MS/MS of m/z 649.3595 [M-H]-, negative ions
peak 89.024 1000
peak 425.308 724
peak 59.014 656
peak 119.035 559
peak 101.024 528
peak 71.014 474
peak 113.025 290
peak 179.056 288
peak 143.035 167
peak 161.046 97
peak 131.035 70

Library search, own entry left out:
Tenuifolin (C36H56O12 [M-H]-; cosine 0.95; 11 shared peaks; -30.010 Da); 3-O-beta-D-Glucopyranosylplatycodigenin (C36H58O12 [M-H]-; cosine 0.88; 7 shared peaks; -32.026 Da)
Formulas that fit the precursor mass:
C29H53ClF2N8O2S (-0.2 ppm), C35H54O11 (+0.3 ppm), C21H48F6N10O6 (+0.8 ppm), C31H59ClF3O6P (-3.4 ppm); 227 CHNOPSFCl formulas within 5 ppm
Molecular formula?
C35H54O11
What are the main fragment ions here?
119.035 C4H7O4-, 89.024 C3H5O3-, 59.014 C2H3O2-
Loss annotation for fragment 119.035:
C31H46O7
Notable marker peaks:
113.025 = hexuronic-acid or hexose ring fragment; 59.014 = acetate or sugar cross-ring ion
Structure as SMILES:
OC1C(OC2C(O)CC3(C)C4CCC5=C(CCC6(C(=O)O)CCC(C)(C)CC56)C4(C)CCC3C2(C)C(=O)O)OC(CO)C(O)C1O
Known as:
Fallaxsaponin A
MS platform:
Orbitrap ID-X
Collision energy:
NCE 30%
